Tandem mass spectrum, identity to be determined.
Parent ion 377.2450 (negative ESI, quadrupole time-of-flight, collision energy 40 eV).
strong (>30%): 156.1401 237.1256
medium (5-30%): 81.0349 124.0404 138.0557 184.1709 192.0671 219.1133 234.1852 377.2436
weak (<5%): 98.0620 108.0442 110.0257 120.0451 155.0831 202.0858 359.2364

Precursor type [M-H]-; M(neutral) = 377.2450 + 1.0073 = 378.2523 Da.
Formula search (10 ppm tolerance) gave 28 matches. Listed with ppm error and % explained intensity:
C14H34N8O2S -0.7 ppm, 97%
C21H34N2O4 +1.1 ppm, 100%
C19H31FN6O -5.4 ppm, 99%
m/z 110.0257 -> C5H4NO2- (from C21H34N2O4); no match within C19H31FN6O.
Fragment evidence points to C21H34N2O4; deviation +1.1 ppm, 6 rings plus double bonds.
Top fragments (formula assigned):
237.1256 C12H17N2O3-, loss of C9H16O
192.0671 C10H10NO3-, loss of C11H23NO
184.1709 C11H22NO-, loss of C10H11NO3
156.1401 C9H18NO-, loss of C12H15NO3
138.0557 C7H8NO2-, loss of C14H25NO2
124.0404 C6H6NO2-, loss of C15H27NO2
81.0349 C5H5O-, loss of C16H28N2O3
The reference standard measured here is N-{[1-(3-ethyl-4,4-dimethylpentanoyl)-4-hydroxypiperidin-4-yl]methyl}-3-methylfuran-2-carboxamide, C21H34N2O4, CCC(CC(=O)N1CCC(O)(CNC(=O)c2occc2C)CC1)C(C)(C)C.
